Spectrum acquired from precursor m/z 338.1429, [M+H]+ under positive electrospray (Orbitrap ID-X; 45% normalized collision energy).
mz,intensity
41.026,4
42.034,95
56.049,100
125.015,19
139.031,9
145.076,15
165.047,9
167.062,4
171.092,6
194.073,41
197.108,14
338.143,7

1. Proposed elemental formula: C20H20ClN3
2. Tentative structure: Clc1ccc(C2(c3ccc(-c4cn[nH]c4)cc3)CCNCC2)cc1
